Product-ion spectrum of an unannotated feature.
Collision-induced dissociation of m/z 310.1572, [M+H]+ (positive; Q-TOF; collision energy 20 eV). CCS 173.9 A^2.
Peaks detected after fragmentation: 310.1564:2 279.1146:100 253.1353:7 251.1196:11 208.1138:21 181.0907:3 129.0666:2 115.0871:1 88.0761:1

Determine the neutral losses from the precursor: CH5N (methylamine) to 279.1146
What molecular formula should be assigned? C15H20FN3O3
Structure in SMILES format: CNC(=O)NC(=O)C(C)N1CCOC(c2cccc(F)c2)C1
